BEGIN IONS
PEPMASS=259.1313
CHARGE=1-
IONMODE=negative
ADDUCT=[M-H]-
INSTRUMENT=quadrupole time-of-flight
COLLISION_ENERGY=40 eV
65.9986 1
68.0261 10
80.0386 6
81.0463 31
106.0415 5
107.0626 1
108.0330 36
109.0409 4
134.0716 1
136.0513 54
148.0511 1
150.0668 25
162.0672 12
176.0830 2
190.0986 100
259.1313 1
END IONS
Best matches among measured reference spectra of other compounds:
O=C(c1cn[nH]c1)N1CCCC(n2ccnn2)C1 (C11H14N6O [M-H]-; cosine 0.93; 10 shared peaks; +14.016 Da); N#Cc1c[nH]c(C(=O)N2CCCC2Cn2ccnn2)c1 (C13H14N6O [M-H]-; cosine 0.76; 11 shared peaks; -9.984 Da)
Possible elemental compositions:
C12H16N6O (+0.1 ppm), C11H20N2O5 (+5.2 ppm), C11H20F4O2 (-5.3 ppm), C10H21N4O2P (-6.3 ppm); 13 CHNOPSFCl formulas within 10 ppm
MolecularFormula:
C12H16N6O
Any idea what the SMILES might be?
C1(n2ccnn2)CCCN(C(=O)c2cn[nH]c2C)C1
